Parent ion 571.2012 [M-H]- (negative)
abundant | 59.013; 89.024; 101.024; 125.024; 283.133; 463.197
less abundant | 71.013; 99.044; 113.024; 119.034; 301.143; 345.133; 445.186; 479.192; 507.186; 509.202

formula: C26H36O14
diagnostic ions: 113.024 = hexuronic-acid or hexose ring fragment; 59.013 = acetate or sugar cross-ring ion
class: Lipids and lipid-like molecules / Prenol lipids
smiles: C1(O)C(=C)C2(O)C(O)C(=O)OC3CC4C(C)=CC(OC5OC(CO)C(O)C(O)C5O)C(O)C4(C)C4C1(O)OCC342
name: Eurycomanol 2-O-
main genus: Eurycoma
instrument: Orbitrap ID-X
collision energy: NCE 30
